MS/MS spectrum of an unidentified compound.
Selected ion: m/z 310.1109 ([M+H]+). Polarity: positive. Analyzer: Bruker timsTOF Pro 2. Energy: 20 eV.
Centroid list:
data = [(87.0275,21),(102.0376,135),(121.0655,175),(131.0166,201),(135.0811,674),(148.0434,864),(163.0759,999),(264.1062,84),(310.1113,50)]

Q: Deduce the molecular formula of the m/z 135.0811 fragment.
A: C9H11O+
Q: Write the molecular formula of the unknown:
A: C15H19NO4S
Q: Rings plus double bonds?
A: 7
Q: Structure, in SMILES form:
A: COc1cccc(CCC(=O)NC2(C(=O)O)CCSC2)c1
